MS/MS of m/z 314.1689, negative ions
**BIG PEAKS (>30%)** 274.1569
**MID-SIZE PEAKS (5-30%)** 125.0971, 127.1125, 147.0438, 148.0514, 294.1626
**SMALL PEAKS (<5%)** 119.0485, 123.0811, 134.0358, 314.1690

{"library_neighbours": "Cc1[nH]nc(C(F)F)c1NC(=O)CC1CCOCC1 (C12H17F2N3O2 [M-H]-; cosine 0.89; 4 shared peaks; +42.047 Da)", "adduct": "[M-H]-", "formula": "C15H23F2N3O2", "fragments": "294.1626 C15H21FN3O2-, 274.1569 C15H20N3O2-, 148.0514 C7H6N3O-, 134.0358 C6H4N3O-, 127.1125 C8H15O-, 125.0971 C8H13O-, 119.0485 C8H7O-", "smiles": "CCC1CCCCC1OCC(=O)Nc1c(C(F)F)n[nH]c1C", "name": "N-[3-(difluoromethyl)-5-methyl-1H-pyrazol-4-yl]-2-[(2-ethylcyclohexyl)oxy]acetamide", "instrument": "Bruker timsTOF Pro 2", "collision_energy": "20/40/60 eV combined", "ccs": "175.6"}
